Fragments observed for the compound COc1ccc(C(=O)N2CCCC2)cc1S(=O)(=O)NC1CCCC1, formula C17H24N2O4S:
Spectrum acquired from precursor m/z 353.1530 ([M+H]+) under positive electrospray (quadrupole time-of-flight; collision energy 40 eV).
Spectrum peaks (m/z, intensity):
| m/z | rel. int. | ion |
|---|---|---|
| 98.0608 | 51 | C5H8NO+ |
| 105.0343 | 24 | C7H5O+ |
| 133.0292 | 52 | C8H5O2+ |
| 135.0449 | 15 | C8H7O2+ |
| 146.0611 | 9 | C9H8NO+ |
| 146.0973 | 100 | C10H12N+ |
| 151.0398 | 29 |  |
| 174.0920 | 85 | C11H12NO+ |
| 175.0990 | 53 | C11H13NO+ |
| 199.0059 | 15 | C8H7O4S+ |
| 204.1026 | 81 | C12H14NO2+ |
| 214.0173 | 77 | C8H8NO4S+ |
| 220.0969 | 11 |  |
| 268.0639 | 24 | C12H14NO4S+ |
| 282.0803 | 24 | C13H16NO4S+ |
| 285.0908 | 24 | C12H17N2O4S+ |
CCS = 189.6
